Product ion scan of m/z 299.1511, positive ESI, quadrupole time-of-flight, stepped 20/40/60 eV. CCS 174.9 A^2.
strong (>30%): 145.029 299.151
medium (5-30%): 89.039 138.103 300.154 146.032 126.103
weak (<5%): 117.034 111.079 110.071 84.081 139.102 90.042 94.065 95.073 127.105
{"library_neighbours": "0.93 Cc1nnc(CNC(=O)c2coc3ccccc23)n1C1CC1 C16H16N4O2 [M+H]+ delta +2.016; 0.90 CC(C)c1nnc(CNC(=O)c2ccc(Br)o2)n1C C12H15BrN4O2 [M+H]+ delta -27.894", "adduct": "[M+H]+", "formula": "C16H18N4O2", "fragments": "145.029 C9H5O2+, 138.103 C7H12N3+, 89.039 C7H5+", "smiles": "CC(C)c1nnc(CNC(=O)c2coc3ccccc23)n1C"}
